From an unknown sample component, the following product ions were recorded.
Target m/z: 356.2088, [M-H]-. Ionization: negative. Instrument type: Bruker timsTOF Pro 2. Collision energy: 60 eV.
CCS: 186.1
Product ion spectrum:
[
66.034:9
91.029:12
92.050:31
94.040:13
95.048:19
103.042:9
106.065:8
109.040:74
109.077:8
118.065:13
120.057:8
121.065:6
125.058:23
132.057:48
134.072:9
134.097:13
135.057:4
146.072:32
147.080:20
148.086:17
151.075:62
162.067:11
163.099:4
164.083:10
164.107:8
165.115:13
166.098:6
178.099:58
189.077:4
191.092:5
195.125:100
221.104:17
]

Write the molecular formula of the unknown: C19H27N5O2
Which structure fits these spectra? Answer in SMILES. COCc1n[nH]c(C2CCCCN2C(=O)c2cccn2C2CCCC2)n1
